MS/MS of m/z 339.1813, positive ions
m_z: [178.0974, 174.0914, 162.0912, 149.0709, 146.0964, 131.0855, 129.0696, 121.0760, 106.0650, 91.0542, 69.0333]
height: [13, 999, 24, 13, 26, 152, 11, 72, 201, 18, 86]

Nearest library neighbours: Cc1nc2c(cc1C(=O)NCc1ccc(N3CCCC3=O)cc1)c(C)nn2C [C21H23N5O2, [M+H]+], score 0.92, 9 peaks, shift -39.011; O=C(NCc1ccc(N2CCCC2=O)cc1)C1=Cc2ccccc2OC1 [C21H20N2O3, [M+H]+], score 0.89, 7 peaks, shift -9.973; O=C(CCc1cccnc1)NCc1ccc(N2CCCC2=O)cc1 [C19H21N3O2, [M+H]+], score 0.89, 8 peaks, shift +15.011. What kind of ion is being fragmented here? [M+H]+. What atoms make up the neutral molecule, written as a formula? C19H22N4O2. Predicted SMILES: O=C(NCc1ccc(N2CCCC2=O)cc1)C1CCn2cncc2C1. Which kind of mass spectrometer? Orbitrap ID-X. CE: 60% (normalized).
